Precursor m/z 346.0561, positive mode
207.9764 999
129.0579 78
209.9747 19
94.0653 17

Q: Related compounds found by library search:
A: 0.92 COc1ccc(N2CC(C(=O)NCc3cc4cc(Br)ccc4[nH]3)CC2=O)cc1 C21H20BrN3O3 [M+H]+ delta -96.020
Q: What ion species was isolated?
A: [M+H]+
Q: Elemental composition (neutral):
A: C16H16BrN3O
Q: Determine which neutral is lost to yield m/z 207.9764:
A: C7H10N2O
Q: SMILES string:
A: N#CC1(C(=O)NCc2cc3cc(Br)ccc3[nH]2)CCCC1
Q: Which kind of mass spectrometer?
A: Bruker timsTOF Pro 2
Q: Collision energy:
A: 40 eV
Q: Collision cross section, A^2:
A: 179.0
